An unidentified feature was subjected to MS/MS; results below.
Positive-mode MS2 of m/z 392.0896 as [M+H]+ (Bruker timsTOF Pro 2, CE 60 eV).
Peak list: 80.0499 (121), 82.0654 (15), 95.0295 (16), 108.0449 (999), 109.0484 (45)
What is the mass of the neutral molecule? 391.0814
What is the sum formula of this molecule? C15H16F3N3O4S
Groups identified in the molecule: amide, sulfonamide, benzene ring, trifluoromethyl
Best-matching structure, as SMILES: Cn1cccc1C(=O)NCCNS(=O)(=O)c1ccc(OC(F)(F)F)cc1
Q: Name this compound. 1-methyl-N-{2-[4-(trifluoromethoxy)benzenesulfonamido]ethyl}-1H-pyrrole-2-carboxamide
